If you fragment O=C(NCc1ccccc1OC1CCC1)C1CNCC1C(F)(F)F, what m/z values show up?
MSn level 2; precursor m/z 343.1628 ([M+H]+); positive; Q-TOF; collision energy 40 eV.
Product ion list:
> 30 %: 91.055 [C7H7+]	105.070 [C8H9+]	107.050	119.050	133.066	161.097	166.048 [C6H7F3NO+]
5–30 %: 146.073 [C10H10O+]
